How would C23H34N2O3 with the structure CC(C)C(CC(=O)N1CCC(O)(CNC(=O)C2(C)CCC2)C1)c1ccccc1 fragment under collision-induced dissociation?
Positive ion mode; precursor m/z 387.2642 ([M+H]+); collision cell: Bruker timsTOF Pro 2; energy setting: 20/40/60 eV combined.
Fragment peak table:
+++ [over 30%]	82.065 [C5H8N+], 91.054 [C7H7+], 195.150 [C11H19N2O+], 213.160 [C11H21N2O2+], 387.265 [C23H35N2O3+]
++ [5 to 30%]	69.070 [C5H9+], 114.092 [C6H12NO+], 133.102 [C10H13+]
